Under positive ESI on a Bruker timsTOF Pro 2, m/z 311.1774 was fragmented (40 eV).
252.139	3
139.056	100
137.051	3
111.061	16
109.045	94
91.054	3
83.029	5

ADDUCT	[M+H]+
FORMULA	C16H23FN2O3
FRAGMENTS	139.056 C8H8FO+, 111.061 C7H8F+, 109.045 C7H6F+, 83.029 C5H4F+
SMILES	CNC(=O)C1(COC)CCCN1Cc1cc(F)ccc1OC
